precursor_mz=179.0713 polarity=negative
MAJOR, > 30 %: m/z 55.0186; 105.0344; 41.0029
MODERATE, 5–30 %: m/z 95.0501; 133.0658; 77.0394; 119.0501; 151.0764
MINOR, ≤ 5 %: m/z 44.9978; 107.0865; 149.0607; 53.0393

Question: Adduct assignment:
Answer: [M-H]-
Question: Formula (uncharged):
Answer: C10H12O3
Question: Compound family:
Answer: Organic oxygen compounds > Organooxygen compounds > Carbonyl compounds
Question: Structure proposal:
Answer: CCc1cc(O)c(C)c(O)c1C=O
Question: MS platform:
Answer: Orbitrap ID-X
Question: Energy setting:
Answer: 60% (normalized)
